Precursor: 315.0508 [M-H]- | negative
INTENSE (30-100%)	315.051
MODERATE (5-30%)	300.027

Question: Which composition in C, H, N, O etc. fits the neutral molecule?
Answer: C16H12O7
Question: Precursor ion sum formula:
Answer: C16H11O7-
Question: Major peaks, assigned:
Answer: 300.027 C15H8O7-
Question: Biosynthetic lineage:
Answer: Shikimates and Phenylpropanoids / Flavonoids
Question: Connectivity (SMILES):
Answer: o1c(-c2ccc(OC)c(O)c2)c(O)c(=O)c2c(O)cc(O)cc12
Question: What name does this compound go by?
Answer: Tamarixetin
Question: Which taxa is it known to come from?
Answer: Ginkgo biloba, Chromolaena odorata and others
Question: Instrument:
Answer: Orbitrap ID-X
Question: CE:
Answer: NCE 20
